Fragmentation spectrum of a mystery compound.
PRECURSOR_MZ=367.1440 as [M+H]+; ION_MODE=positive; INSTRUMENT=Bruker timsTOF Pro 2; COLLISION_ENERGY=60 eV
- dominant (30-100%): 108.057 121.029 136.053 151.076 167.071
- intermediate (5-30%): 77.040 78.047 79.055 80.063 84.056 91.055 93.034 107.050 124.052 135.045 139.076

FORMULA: C16H22N4O4S
GROUPS: methoxy, sulfonamide, benzene ring, pyrrolidine
SMILES: COc1cc(C)c(S(=O)(=O)N2CCCC2c2nncn2C)cc1OC
